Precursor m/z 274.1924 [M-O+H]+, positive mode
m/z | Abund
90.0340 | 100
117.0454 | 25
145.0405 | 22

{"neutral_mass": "289.1790", "formula": "C16H23N3O2", "smiles": "C1CN(Cc2ccccc2NC2CCN(C)C2=O)CCO1", "name": "1-methyl-3-({2-[(morpholin-4-yl)methyl]phenyl}amino)pyrrolidin-2-one", "instrument": "Bruker timsTOF Pro 2", "collision_energy": "60 eV", "ccs": "164.6"}
